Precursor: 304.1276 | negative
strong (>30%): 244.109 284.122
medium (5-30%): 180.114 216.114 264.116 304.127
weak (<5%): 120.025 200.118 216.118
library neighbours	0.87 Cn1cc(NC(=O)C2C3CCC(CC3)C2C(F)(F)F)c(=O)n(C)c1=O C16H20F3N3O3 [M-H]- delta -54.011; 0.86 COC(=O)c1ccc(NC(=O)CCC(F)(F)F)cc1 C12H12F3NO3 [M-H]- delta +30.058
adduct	[M-H]-
formula	C13H18F3N3O2
fragments	284.122 C13H16F2N3O2-; 264.116 C13H15FN3O2-; 244.109 C13H14N3O2-; 216.114 C12H14N3O-; 180.114 C9H14N3O-
smiles	CCc1n[nH]c(=O)c(CNC(=O)C(C)C(F)(F)F)c1CC
instrument	Bruker timsTOF Pro 2
collision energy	20 eV
ccs	169.6
